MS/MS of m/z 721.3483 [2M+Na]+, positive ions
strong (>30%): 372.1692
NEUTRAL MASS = 349.1790
FORMULA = C21H23N3O2
FRAGMENTS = 372.1692 C21H23N3NaO2+
INSTRUMENT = Bruker timsTOF Pro 2
COLLISION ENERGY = 40 eV
CCS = 260.8
